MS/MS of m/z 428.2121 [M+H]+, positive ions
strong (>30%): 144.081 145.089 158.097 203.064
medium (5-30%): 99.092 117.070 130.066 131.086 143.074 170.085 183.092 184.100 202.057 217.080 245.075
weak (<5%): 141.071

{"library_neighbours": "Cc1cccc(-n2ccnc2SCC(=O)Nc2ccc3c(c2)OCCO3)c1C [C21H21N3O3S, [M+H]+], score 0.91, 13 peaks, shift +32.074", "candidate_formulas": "C14H31ClFN9OS (+0.8 ppm), C22H29N5O2S (+1.5 ppm), C21H34ClN3O2S (-2.8 ppm), C21H34Cl2F3N (+6.5 ppm); 101 CHNOPSFCl formulas within 10 ppm", "formula": "C22H29N5O2S", "smiles": "Cc1ccc(C)c(-n2ccnc2SCC(=O)N2CCN(CC(=O)NC3CC3)CC2)c1", "instrument": "Bruker timsTOF Pro 2", "collision_energy": "60 eV", "ccs": "200.5"}
